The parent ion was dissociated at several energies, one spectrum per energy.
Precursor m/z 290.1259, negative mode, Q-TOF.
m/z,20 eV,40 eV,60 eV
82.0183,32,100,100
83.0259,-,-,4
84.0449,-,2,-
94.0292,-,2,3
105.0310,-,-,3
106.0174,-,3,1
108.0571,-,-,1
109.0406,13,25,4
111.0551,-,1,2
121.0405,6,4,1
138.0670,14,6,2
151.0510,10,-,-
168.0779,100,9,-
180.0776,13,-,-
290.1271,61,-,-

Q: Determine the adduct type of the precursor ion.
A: [M-H]-
Q: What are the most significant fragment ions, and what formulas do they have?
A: 180.0776 C8H10N3O2-; 168.0779 C7H10N3O2-; 138.0670 C6H8N3O-; 109.0406 C5H5N2O-
Q: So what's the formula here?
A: C13H17N5O3
Q: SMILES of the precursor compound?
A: Cn1ccc(CC(=O)NC2COCC2Oc2cn[nH]c2)n1
